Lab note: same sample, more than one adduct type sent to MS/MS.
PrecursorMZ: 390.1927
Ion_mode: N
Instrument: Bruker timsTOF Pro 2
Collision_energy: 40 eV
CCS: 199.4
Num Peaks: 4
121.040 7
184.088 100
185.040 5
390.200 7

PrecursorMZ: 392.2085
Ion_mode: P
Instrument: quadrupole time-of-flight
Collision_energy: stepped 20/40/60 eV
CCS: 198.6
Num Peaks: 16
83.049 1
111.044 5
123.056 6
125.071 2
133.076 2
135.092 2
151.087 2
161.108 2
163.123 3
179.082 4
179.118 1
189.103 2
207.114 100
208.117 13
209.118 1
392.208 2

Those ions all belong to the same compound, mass 391.2000 from 390.1927 as [M-H]-, 391.2012 from 392.2085 as [M+H]+.
Q: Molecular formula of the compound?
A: C22H25N5O2
Q: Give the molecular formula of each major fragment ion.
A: from the [M+H]+ precursor, 207.114 C11H15N2O2+; 179.082 C9H11N2O2+; 123.056 C6H7N2O+; 111.044 C6H7O2+
Q: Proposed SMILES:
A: N(C(=O)C1CCCOC1c1nccn1CC)c1cc(C)nc(-c2ccccc2)n1
